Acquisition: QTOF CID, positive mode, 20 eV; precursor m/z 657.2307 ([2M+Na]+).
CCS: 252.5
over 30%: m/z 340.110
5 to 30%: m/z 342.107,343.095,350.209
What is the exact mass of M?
317.1198
Empirical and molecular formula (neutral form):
C16H19N3O2S
Sum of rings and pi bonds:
9
